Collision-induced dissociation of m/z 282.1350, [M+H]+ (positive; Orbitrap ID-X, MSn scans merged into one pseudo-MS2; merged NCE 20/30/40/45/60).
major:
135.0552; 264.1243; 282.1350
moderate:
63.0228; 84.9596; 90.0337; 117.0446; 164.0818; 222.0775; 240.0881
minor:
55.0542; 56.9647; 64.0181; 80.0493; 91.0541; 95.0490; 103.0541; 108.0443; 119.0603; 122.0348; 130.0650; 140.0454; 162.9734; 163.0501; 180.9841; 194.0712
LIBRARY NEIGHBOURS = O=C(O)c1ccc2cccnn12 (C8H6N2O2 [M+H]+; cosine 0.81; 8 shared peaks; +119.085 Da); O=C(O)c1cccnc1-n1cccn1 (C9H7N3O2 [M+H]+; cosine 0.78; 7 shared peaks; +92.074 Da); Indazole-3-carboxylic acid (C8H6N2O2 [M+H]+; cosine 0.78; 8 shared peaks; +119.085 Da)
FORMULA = C15H15N5O
SMILES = Cc1nc(C(=O)Nc2cc3n(n2)CCCC3)ccc1C#N
